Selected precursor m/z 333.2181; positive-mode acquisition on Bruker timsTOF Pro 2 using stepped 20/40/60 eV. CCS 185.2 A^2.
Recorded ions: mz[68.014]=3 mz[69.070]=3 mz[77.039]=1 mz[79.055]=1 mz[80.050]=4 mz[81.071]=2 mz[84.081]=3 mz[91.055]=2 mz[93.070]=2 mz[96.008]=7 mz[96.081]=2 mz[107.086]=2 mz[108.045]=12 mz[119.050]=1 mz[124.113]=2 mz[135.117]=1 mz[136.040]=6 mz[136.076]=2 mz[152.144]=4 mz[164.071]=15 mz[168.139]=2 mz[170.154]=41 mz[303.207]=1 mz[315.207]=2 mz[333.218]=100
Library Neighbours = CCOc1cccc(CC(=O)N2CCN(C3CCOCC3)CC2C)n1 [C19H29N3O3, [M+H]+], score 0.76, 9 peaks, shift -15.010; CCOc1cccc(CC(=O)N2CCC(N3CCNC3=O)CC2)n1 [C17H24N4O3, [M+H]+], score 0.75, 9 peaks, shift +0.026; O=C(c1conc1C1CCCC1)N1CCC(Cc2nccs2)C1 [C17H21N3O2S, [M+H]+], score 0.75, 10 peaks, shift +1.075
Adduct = [M+H]+
Formula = C19H28N2O3
Precursor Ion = C19H29N2O3+
Fragments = 170.154 C10H20NO+, 164.071 C9H10NO2+, 136.040 C7H6NO2+, 108.045 C6H6NO+, 96.008 C4H2NO2+
Smiles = O=C(c1conc1C1CCCC1)N1CCCC(C2CCOCC2)C1
